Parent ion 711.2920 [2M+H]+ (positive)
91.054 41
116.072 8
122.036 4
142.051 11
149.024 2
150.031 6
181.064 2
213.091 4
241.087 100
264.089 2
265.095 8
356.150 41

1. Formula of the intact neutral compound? C20H21NO5
2. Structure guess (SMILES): COc1cc(C(=O)N2CCC(C(=O)O)C2)ccc1OCc1ccccc1
3. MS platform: Bruker timsTOF Pro 2
4. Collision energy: 60 eV
5. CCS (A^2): 255.1
